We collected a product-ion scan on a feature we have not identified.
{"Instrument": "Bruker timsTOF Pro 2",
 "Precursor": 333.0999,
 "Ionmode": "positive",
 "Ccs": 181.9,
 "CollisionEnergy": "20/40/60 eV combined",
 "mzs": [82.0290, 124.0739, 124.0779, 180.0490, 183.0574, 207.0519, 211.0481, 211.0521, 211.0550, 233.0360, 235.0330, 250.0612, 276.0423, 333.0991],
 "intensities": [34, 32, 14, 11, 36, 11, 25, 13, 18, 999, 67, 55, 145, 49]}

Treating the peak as [M+Na]+ leaves a neutral of 333.0999 - 22.9892 = 310.1107 Da.
44 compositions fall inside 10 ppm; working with C13H18N4O3S (+2.3 ppm; RDBE 7).
Explained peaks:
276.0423 C10H11N3NaO3S+, loss of C3H7N
250.0612 C9H13N3NaO2S+, loss of C4H5NO
233.0360 C9H10N2NaO2S+, loss of C4H8N2O
82.0290 C4H4NO+, loss of C9H14N3NaO2S
Annotation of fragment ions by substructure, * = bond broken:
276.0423 *C(=O)NC(=O)CSc1nc(O)cc(CCC)n1
250.0612 *NC(=O)CSc1nc(O)cc(CCC)n1
233.0360 *C(=O)CSc1nc(O)cc(CCC)n1
82.0290 *C(=O)NCC=C
Structure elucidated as C=CCNC(=O)NC(=O)CSc1nc(O)cc(CCC)n1; its formula is C13H18N4O3S.
